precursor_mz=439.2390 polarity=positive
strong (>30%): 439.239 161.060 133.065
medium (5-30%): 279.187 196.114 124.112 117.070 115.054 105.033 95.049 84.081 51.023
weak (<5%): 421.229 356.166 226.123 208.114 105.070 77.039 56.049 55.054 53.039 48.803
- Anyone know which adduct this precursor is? [M+H]+
- Formulas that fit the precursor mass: C26H31FN2O3 (-0.3 ppm), C20H39ClN2O4S (-0.4 ppm), C13H34Cl2F2N10 (+1.0 ppm), C15H34ClF3N6O3 (-3.6 ppm), C19H36F2N4OS2 (+4.3 ppm); 52 CHNOPSFCl formulas within 5 ppm
- Identify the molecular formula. C26H31FN2O3
- Label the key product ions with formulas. 196.114 C11H15FNO+, 161.060 C10H9O2+, 133.065 C9H9O+, 105.033 C7H5O+, 84.081 C5H10N+
- RDBE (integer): 12
- Please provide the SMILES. C(CC(=O)N1CCC(N2CCC(Oc3ccccc3F)CC2)CC1)C(=O)c1ccccc1
- MS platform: Orbitrap ID-X, MSn scans merged into one pseudo-MS2
- Collision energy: merged NCE 20/40/45/60
